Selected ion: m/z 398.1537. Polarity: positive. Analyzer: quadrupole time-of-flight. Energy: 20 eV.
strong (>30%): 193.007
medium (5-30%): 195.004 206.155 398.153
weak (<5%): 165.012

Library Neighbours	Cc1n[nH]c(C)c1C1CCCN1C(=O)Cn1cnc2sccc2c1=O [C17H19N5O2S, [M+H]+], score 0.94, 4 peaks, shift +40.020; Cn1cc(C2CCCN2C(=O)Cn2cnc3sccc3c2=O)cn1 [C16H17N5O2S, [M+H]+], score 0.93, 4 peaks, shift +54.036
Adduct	[M+H]+
Formula	C21H23N3O3S
Fragments	206.155 C13H20NO+, 193.007 C8H5N2O2S+, 165.012 C7H5N2OS+
Smiles	COc1ccc(C2CCCCCN2C(=O)Cn2cnc3sccc3c2=O)cc1
